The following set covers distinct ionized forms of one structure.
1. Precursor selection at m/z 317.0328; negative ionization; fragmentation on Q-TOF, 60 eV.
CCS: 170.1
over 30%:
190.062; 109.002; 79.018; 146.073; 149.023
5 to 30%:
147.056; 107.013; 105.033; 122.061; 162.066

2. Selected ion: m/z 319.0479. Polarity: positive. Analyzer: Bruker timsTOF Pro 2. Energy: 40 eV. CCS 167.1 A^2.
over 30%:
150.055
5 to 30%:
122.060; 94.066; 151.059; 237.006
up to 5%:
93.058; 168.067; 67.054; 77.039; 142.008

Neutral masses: 318.0401 from 317.0328 as [M-H]-, 318.0406 from 319.0479 as [M+H]+.
{"formula": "C11H9F3N4O2S", "fragments": "from the [M+H]+ precursor, 237.006 C6H4F3N4OS+, 150.055 C8H8NO2+, 122.060 C7H8NO+", "smiles": "O=C(Nc1nnc(C(F)(F)F)s1)c1coc(CC2CC2)n1", "name": "2-(cyclopropylmethyl)-N-[5-(trifluoromethyl)-1,3,4-thiadiazol-2-yl]-1,3-oxazole-4-carboxamide"}
